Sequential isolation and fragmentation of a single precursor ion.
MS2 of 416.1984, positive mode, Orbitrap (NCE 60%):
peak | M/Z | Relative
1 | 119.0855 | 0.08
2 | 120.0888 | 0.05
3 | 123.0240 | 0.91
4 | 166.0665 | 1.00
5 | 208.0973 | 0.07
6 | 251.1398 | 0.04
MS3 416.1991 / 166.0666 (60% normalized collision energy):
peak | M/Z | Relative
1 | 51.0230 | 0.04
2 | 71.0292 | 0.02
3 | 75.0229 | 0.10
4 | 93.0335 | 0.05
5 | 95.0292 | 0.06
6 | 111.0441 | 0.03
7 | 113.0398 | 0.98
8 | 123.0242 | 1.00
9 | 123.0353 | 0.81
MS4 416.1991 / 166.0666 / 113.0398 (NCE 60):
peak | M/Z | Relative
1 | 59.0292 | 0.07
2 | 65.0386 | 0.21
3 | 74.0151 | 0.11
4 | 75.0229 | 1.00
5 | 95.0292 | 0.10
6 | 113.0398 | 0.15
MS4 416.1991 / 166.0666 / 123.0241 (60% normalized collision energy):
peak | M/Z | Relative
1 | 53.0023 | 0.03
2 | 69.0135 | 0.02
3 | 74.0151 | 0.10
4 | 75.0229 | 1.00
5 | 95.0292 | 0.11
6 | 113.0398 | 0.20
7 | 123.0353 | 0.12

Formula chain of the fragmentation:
C22H27FN3O4+, minus C13H18N2O3 gives C9H9FNO+, minus C3H3N gives C6H6FO+
C22H27FN3O4+, minus C13H18N2O3 gives C9H9FNO+, minus C2H5N gives C7H4FO+
Adduct: [M+H]+
Formula: C22H26FN3O4
Smiles: O=C(NCCN1CCN(c2cccc3c2OCC(CO)O3)CC1)c1ccc(F)cc1
Name: Flesinoxan
